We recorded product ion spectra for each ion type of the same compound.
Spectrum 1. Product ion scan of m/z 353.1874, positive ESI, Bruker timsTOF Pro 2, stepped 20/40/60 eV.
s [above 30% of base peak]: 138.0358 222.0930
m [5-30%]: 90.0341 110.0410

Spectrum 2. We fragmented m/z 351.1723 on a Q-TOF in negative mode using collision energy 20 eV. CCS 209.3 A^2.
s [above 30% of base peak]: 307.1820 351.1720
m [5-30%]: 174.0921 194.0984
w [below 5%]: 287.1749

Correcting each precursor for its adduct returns 352.1801 from 353.1874 as [M+H]+, 352.1796 from 351.1723 as [M-H]-.
1. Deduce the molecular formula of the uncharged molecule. C18H25FN2O4
2. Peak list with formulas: from the [M+H]+ precursor, 222.0930 C12H13FNO2+, 138.0358 C7H5FNO+, 110.0410 C6H5FN+, 90.0341 C6H4N+
3. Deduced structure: CC(C)CC(=O)Nc1ccc(C(=O)NC(CC(C)C)C(=O)O)cc1F
